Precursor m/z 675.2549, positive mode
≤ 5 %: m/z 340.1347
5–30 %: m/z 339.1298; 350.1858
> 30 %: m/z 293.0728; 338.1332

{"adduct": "[2M+H]+", "neutral_mass": "337.1227", "formula": "C19H16FN3O2", "instrument": "Bruker timsTOF Pro 2", "collision_energy": "40 eV", "ccs": "256.4"}
